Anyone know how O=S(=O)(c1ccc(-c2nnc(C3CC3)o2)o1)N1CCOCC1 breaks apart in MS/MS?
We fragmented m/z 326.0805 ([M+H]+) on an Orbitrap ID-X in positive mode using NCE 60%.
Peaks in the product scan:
strong (>30%): 56.050 [C3H6N+] 57.057 [C3H7N+] 69.034 [C4H5O+] 86.060 [C4H8NO+]
medium (5-30%): 51.023 [C4H3+] 58.065 [C3H8N+] 65.039 84.044 [C4H6NO+] 87.068 [C4H9NO+] 134.028 [C4H8NO2S+] 147.056 [C8H7N2O+] 163.051 [C8H7N2O2+]
